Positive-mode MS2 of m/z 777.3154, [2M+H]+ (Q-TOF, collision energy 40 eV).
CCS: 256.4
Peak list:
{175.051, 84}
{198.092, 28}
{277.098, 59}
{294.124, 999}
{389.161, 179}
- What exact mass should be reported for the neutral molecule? 388.1535
- What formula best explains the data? C22H20N4O3
- What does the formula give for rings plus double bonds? 15
- Which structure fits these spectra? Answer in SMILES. C(c1ccc(CNC(=O)c2cn(C)nc2-c2ccoc2)cc1)n1ccccc1=O
